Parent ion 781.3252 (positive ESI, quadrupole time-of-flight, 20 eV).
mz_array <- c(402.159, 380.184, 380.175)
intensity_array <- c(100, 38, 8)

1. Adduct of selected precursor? [2M+Na]+
2. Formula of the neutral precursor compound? C22H22FN3O2
3. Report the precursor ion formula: C44H44F2N6NaO4+
4. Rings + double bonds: 13
